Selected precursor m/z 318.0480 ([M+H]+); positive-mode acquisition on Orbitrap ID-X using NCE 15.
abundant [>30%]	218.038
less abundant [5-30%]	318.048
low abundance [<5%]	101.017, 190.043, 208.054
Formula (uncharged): C13H11N5OS2. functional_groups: amide, thioether, benzene ring, thiazole. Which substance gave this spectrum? 2-[(1-phenyl-1H-1,2,4-triazol-3-yl)sulfanyl]-N-(1,3-thiazol-2-yl)acetamide. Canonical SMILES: O=C(CSc1ncn(-c2ccccc2)n1)Nc1nccs1.
